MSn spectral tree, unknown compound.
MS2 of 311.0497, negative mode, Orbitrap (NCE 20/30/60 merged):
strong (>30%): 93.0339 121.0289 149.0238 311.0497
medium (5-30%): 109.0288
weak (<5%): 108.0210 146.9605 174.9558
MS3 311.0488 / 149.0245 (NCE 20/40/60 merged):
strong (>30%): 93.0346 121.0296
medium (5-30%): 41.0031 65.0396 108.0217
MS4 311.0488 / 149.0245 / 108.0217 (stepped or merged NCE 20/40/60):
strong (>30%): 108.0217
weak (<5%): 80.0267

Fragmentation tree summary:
C16H11N2O3S-, minus C8H6N2S gives C8H5O3-, minus C2HO gives C6H4O2-
{"adduct": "[M-H]-", "formula": "C16H12N2O3S", "smiles": "O=C(Nc1ccc2ncsc2c1)C1COc2ccccc2O1"}
